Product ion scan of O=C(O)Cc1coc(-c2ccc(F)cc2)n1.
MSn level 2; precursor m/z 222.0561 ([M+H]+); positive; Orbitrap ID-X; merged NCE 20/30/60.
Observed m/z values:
[222.0562,0.169] C11H9FNO3+
[176.0507,1.000] C10H7FNO+
[148.0556,0.334] C9H7FN+
[121.0444,0.943]
[119.0487,0.086]
[91.0538,0.091]
